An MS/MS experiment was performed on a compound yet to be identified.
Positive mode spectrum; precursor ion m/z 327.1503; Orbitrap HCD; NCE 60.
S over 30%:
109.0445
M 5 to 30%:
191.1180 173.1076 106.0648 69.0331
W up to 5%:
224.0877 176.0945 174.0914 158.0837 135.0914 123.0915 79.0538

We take [M+H]+, so the intact neutral weighs 327.1503 - 1.0073 = 326.1430 Da.
Of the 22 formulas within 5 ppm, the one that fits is C19H19FN2O2 (-0.1 ppm, RDBE 11).
With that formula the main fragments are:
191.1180 C11H15N2O+, loss of C8H5FO
173.1076 C11H13N2+, loss of C8H7FO2
109.0445 C7H6F+, loss of C12H14N2O2; fluorobenzyl
106.0648 C7H8N+, loss of C12H12FNO2
69.0331 C4H5O+, loss of C15H15FN2O
Suggested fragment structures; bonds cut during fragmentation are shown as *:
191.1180 *Nc1ccc(C)c(N2CCCC2=O)c1
109.0445 *Cc1ccc(F)cc1
106.0648 *Nc1ccc(C)c(*)c1
69.0331 *CCCC(*)=O
Spectrum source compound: C1(=O)CCCN1c1cc(NC(=O)Cc2ccc(F)cc2)ccc1C, C19H19FN2O2.
